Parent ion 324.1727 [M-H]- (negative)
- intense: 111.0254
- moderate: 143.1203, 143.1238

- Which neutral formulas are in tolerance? C16H24FN3O3 (-0.6 ppm), C14H29FNO4P (-5.7 ppm), C16H27N3O2S (-7.4 ppm), C14H21F2N7 (-8.2 ppm); 27 CHNOPSFCl formulas within 10 ppm
- Composition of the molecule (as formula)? C16H24FN3O3
- Major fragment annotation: 143.1203 C7H15N2O-, 111.0254 C6H4FO-
- Proposed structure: CN(CC(=O)NC(C)(C)C)C(=O)NCCOc1ccc(F)cc1
- Instrument: Bruker timsTOF Pro 2
- Which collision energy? 40 eV
- CCS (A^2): 181.4
